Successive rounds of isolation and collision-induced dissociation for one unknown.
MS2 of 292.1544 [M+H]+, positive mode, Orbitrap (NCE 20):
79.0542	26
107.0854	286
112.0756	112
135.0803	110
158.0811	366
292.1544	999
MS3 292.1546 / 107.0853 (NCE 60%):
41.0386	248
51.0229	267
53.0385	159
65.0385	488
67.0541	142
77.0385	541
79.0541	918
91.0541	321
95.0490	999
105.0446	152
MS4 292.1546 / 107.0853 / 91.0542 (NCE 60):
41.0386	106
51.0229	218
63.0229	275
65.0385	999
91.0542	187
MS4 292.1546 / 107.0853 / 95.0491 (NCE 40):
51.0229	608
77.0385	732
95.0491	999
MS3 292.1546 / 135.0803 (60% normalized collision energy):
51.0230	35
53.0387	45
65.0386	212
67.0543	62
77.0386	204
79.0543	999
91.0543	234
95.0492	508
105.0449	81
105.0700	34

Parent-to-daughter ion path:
C16H22NO4+, minus C8H11NO4 gives C8H11+, minus CH4 gives C7H7+
C16H22NO4+, minus C7H11NO3 gives C9H11O+
1. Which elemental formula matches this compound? C16H21NO4
2. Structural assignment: O=C(O)C1CC2OCCC2N1C(=O)C1CC2C=CC1CC2
